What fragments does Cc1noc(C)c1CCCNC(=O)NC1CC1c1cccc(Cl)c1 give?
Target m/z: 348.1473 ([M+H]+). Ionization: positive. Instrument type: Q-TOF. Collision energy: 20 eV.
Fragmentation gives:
High at m/z 168.058 181.098.
Mid at m/z 151.031 155.118 348.148.
Low at m/z 125.015.
Collision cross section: 174.4
